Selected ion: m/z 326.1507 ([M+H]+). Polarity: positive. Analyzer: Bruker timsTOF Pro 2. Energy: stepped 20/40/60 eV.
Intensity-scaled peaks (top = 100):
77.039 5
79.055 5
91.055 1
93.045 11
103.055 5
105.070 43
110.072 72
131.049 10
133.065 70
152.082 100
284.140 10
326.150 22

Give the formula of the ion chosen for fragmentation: C18H20N3O3+
Identify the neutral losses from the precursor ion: C2H2O (ketene) to 284.140
Best-fit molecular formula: C18H19N3O3
Best-matching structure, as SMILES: CC(=O)Nc1cccnc1NC(=O)CC1CCOc2ccccc21
Name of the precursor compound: 2-(3,4-dihydro-2H-1-benzopyran-4-yl)-N-(3-acetamidopyridin-2-yl)acetamide
